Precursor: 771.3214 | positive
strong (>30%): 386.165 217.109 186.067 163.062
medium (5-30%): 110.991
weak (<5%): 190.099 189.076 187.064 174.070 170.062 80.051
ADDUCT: [2M+H]+
NEUTRAL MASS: 385.1572
FORMULA: C19H23N5O2S
FRAGMENTS: 386.165 C19H24N5O2S+, 217.109 C11H13N4O+, 186.067 C10H8N3O+, 163.062 C7H7N4O+, 110.991 C5H3OS+
SMILES: CCCN(C(=O)c1cccs1)C1CCN(c2ncnc3onc(C)c23)CC1
NAME: N-(1-{3-methyl-[1,2]oxazolo[5,4-d]pyrimidin-4-yl}piperidin-4-yl)-N-propylthiophene-2-carboxamide
INSTRUMENT: Bruker timsTOF Pro 2
COLLISION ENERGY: 60 eV
CCS: 279.7
